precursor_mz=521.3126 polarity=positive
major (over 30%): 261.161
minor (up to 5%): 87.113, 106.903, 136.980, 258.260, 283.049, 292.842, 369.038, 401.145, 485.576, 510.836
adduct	[2M+H]+
formula	C15H20N2O2
instrument	Bruker timsTOF Pro 2
collision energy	20 eV
ccs	239.8
